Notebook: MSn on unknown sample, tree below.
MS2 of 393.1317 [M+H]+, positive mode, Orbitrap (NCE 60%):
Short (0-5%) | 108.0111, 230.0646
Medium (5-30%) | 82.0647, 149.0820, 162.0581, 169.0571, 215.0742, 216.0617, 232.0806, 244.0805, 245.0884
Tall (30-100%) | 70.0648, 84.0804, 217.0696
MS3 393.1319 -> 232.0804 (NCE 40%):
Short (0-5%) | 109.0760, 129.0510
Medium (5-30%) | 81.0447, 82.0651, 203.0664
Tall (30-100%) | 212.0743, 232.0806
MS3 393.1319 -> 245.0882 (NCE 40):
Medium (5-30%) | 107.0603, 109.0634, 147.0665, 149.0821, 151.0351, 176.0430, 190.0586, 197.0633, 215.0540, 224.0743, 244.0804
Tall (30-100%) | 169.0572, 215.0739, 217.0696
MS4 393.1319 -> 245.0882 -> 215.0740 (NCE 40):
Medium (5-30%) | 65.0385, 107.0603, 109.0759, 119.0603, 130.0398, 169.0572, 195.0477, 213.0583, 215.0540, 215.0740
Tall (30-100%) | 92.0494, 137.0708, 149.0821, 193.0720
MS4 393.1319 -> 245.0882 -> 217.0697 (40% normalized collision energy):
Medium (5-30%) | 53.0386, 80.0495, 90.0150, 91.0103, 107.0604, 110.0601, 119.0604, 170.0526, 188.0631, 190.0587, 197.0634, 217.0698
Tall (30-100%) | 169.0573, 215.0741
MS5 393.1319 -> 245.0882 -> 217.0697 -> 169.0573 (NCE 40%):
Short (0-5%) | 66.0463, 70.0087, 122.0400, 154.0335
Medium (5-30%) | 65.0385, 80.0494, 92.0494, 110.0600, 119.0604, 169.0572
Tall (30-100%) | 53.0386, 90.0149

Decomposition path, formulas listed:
C14H20F3N6O2S+ -(C6H11NO2S)-> C8H9F3N5+
{"formula": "C14H19F3N6O2S", "smiles": "Cc1c(NCC2CCCN2S(C)(=O)=O)nn2c(C(F)(F)F)nnc2c1C"}
